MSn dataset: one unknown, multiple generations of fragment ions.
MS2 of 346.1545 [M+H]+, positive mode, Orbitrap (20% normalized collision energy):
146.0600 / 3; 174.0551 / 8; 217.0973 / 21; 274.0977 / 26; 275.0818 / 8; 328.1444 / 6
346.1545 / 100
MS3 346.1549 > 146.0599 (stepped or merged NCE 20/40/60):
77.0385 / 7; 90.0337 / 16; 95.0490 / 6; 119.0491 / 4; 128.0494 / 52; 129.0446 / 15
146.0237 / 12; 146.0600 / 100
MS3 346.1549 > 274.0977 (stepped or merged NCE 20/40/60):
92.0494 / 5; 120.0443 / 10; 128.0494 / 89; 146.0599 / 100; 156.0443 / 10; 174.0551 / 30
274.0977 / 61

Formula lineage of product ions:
C21H20N3O2+ -(C12H12N2O)-> C9H8NO+
C21H20N3O2+ -(C4H8O)-> C17H12N3O+
1. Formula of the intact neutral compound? C21H19N3O2
2. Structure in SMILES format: CCC1COC(c2ccccc2NC(=O)c2ccc3ccccc3n2)=N1
